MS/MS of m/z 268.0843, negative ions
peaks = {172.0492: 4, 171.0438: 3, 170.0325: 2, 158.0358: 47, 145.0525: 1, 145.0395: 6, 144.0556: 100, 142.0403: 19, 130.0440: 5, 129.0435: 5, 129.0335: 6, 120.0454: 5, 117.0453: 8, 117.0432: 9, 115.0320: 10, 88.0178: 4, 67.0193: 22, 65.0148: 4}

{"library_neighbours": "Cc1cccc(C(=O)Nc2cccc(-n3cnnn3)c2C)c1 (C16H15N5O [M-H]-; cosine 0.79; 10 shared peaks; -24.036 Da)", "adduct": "[M-H]-", "formula": "C13H11N5O2", "smiles": "Cc1c(NC(=O)c2ccco2)cccc1-n1cnnn1", "instrument": "Bruker timsTOF Pro 2", "collision_energy": "60 eV", "ccs": "160.7"}
